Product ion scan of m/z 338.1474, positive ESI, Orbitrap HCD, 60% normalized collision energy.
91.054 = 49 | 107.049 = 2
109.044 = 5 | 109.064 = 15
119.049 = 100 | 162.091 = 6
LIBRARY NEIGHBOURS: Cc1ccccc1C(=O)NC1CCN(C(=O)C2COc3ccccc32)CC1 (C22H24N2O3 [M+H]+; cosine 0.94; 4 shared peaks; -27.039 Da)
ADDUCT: [M+H]+
NEUTRAL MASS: 337.1402
CANDIDATE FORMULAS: C17H18F3N3O (-0.2 ppm), C7H16F5N9O (+1.0 ppm), C14H25ClFN3OS (+3.1 ppm); 22 CHNOPSFCl formulas within 5 ppm
FORMULA: C17H18F3N3O
FRAGMENTS: 162.091 C10H12NO+; 119.049 C8H7O+; 91.054 C7H7+
SMILES: Cc1ccccc1C(=O)NCCn1nc(C(F)(F)F)cc1C1CC1
